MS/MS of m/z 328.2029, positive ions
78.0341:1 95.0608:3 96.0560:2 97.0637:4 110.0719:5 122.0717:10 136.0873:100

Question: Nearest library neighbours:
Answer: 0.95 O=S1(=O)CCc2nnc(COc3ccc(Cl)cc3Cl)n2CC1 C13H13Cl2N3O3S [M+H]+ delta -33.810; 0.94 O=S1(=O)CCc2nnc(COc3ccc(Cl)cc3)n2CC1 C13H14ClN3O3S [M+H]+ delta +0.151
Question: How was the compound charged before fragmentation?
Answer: [M+H]+
Question: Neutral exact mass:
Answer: 327.1947
Question: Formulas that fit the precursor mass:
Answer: C16H26FN3O3 (-0.6 ppm), C11H27ClFN7O (+2.0 ppm), C19H25N3O2 (+2.9 ppm), C14H25F4N3O (+6.9 ppm), C13H30ClN3O4 (+9.6 ppm); 27 CHNOPSFCl formulas within 10 ppm
Question: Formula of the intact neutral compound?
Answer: C19H25N3O2
Question: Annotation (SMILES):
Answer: C1CCCCC1Oc1ccc(OCc2nnc3n2CCCC3)cc1
Question: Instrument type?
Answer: Bruker timsTOF Pro 2
Question: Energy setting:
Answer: 60 eV
Question: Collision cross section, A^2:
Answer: 192.4
